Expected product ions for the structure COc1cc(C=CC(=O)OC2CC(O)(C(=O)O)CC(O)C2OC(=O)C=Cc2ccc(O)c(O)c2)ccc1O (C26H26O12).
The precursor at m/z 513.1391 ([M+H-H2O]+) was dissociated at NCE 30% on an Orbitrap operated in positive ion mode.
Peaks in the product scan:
mzs = [145.0284, 163.0388, 177.0546, 319.0809, 333.0970]
intensities = [0.056, 0.706, 1.000, 0.162, 0.093]
label = ["C9H5O2+", "C9H7O3+", "C10H9O3+", "C16H15O7+", "C17H17O7+"]
